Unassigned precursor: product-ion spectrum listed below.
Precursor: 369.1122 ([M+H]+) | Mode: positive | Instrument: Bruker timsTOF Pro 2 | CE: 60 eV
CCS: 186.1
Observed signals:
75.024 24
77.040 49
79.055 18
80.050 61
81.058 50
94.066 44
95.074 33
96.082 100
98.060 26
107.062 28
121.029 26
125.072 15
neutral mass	368.1042
precursor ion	C16H21N2O6S+
fragments	121.029 C7H5O2+; 107.062 C6H7N2+; 96.082 C6H10N+; 95.074 C6H9N+; 94.066 C6H8N+; 81.058 C5H7N+; 80.050 C5H6N+; 77.040 C6H5+
diagnostic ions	77.040 = phenyl
formula	C16H20N2O6S
rdbe	8
groups	carboxylic acid; methoxy; sulfonamide; benzene ring
smiles	Cc1noc(C)c1C(CC)NS(=O)(=O)c1ccc(C(=O)O)cc1OC
